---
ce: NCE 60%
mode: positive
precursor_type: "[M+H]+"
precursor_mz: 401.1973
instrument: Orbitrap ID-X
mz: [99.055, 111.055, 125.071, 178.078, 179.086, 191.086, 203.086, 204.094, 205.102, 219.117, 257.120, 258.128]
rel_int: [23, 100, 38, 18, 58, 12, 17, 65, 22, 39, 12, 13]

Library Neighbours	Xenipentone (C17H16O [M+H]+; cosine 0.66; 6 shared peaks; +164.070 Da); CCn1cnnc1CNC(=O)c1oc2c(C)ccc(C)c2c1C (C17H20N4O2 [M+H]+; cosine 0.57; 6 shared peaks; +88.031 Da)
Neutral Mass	400.1899
Formula	C24H24N4O2
Fragments	219.117 C17H15+, 205.102 C16H13+, 204.094 C16H12+, 179.086 C14H11+, 99.055 C4H7N2O+
Smiles	Cc1[nH]nc2c1C(c1cc(CO)cc(-c3ccccc3)c1)(C(C)C)C(C#N)=C(N)O2
Name	SHIN1
